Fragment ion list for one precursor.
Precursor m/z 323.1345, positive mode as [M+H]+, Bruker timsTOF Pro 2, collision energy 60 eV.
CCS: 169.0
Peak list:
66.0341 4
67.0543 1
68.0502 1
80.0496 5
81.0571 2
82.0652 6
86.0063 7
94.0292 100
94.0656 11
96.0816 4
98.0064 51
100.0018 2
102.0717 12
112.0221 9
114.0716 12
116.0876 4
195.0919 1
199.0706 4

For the [M+H]+ case the neutral comes to 323.1345 - 1.0073 = 322.1272 Da.
Of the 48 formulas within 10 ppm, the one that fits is C15H19FN4OS (+2.7 ppm, RDBE 8).
Observed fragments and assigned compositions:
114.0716 C6H9FN+, loss of C9H11N3OS
102.0717 C5H9FN+, loss of C10H11N3OS
98.0064 C4H4NS+, loss of C11H16FN3O
94.0656 C6H8N+, loss of C9H12FN3OS
94.0292 C5H4NO+, loss of C10H16FN3S
Parts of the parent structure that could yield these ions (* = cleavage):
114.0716 *CC1CC(F)CN1C*
98.0064 *Cc1nccs1
94.0292 *C(=O)c1cc[nH]c1
Result: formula C15H19FN4OS, SMILES CN(CC1CC(F)CN1Cc1nccs1)C(=O)c1cc[nH]c1
